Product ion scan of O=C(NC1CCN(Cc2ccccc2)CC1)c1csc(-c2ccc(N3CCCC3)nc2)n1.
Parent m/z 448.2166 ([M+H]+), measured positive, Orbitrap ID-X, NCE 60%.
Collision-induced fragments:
276.0802 5
257.0854 3
186.1026 3
174.1278 20
91.0542 100
82.0651 2
